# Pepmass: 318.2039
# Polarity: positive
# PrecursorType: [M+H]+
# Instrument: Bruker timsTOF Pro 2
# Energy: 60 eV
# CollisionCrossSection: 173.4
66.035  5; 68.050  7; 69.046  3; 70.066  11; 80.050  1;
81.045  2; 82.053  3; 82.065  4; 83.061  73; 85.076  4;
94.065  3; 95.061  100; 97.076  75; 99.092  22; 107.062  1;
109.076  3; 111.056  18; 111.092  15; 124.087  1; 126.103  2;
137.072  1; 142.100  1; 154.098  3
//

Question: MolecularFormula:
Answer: C15H23N7O
Question: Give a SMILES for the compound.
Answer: Cc1n[nH]cc1CNC(=O)N1CCN(C)C(c2nccn2C)C1
